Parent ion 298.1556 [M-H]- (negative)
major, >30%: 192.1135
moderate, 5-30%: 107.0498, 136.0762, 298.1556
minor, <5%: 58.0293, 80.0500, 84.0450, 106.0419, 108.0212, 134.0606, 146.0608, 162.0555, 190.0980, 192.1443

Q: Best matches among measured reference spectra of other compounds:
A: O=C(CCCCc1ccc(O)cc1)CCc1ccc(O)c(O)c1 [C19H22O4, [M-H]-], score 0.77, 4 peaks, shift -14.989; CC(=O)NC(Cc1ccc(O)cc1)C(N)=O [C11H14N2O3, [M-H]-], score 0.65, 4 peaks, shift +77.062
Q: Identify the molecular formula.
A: C17H21N3O2
Q: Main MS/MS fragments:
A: 192.1135 C10H14N3O-, 136.0762 C8H10NO-, 107.0498 C7H7O-, 84.0450 C4H6NO-
Q: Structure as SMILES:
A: CN(Cc1cccc(O)c1)C(=O)C1CCc2cnn(C)c2C1
Q: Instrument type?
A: Orbitrap ID-X
Q: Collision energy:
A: NCE 45
